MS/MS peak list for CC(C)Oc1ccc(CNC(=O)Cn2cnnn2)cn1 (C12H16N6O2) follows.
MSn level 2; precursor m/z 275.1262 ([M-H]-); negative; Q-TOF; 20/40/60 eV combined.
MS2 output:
medium: 94.029 [C5H4NO-] / 98.037
strong: 247.121
Ion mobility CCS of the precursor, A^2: 181.5
